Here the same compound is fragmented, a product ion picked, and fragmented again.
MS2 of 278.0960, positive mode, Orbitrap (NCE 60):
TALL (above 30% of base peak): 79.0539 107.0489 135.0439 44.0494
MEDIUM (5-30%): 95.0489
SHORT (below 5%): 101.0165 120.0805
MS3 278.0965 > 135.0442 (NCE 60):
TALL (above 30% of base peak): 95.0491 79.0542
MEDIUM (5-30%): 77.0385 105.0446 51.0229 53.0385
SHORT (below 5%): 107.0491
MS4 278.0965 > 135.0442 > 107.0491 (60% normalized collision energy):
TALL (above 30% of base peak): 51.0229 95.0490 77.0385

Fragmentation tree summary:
C13H16N3O2S+ -(C5H9N3S)-> C8H7O2+ -(CO)-> C7H7O+
Ion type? [M+H]+. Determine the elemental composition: C13H15N3O2S. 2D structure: Cc1nnc(CN(C)C(C(=O)O)c2ccccc2)s1. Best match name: 2-{methyl[(5-methyl-1,3,4-thiadiazol-2-yl)methyl]amino}-2-phenylacetic acid.
